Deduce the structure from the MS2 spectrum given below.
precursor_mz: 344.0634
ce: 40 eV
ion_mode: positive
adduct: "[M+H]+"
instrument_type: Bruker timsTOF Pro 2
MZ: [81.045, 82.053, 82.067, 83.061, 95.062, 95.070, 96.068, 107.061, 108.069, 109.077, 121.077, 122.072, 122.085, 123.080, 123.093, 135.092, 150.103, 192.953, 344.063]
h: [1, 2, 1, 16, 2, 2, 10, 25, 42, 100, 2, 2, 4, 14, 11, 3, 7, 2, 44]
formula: C14H15ClFN3O2S
smiles: Cn1ccnc1C1CCN(S(=O)(=O)c2cc(Cl)ccc2F)C1
